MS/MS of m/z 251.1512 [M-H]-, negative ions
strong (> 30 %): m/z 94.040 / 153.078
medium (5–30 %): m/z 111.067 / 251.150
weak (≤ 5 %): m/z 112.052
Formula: C12H20N4O2
Smiles: CC(NC(=O)CC1(O)CCCCC1)c1nc[nH]n1
Name: 2-(1-hydroxycyclohexyl)-N-[1-(1H-1,2,4-triazol-3-yl)ethyl]acetamide
Instrument: Bruker timsTOF Pro 2
Collision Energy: 20/40/60 eV combined
Ccs: 180.6
